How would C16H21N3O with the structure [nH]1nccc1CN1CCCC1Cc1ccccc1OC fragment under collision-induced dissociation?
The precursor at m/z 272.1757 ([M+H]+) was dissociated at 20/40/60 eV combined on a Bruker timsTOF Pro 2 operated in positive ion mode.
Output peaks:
- s (above 30% of base peak): 81.045 272.176
- m (5-30%): 91.055 121.065 192.139
- w (below 5%): 110.072 175.111
CCS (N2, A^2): 159.2
